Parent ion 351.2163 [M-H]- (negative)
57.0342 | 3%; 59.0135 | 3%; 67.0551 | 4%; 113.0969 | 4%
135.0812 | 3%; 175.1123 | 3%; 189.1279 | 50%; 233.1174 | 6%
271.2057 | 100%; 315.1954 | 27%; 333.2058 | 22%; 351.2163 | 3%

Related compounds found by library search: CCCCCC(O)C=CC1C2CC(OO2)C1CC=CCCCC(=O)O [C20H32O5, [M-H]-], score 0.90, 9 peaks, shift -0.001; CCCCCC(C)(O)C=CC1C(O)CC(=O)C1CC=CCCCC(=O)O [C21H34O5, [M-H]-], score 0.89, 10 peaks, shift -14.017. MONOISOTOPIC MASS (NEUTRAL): 352.2250. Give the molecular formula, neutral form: C20H32O5. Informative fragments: 59.0135 = acetate or sugar cross-ring ion. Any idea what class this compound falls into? Fatty Acyls / Eicosanoids. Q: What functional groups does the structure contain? carboxylic acid, ketone, alcohol. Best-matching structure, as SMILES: CCCCCC(O)C=CC1C(O)CC(=O)C1CC=CCCCC(=O)O. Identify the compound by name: Prostaglandin E2. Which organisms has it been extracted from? Larix sibirica, Populus candicans, Populus balsamifera and others. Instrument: Orbitrap ID-X, MSn scans merged into one pseudo-MS2. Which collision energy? merged NCE 15/20/40/60.
